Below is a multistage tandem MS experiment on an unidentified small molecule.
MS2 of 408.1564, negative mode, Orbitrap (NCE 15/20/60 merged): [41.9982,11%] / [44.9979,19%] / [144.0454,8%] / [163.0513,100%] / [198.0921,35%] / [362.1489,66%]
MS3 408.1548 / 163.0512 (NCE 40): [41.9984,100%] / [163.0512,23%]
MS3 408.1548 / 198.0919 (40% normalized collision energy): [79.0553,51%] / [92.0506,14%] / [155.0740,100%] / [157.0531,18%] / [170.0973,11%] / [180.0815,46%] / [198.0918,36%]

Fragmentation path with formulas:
C22H22N3O5-, minus C14H15NO3 gives C8H7N2O2-
C22H22N3O5-, minus C9H10N2O4 gives C13H12NO-
ADDUCT	[M+HCOO]-
FORMULA	C21H21N3O3
CLASS	Organoheterocyclic compounds > Piperazinoazepines
NP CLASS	Alkaloids > Anthranilic acid alkaloids
NAME	Austamide
SMILES	CC1(C)C=CN2C(=O)C3=CCCN3C(=O)C2CC12Nc1ccccc1C2=O
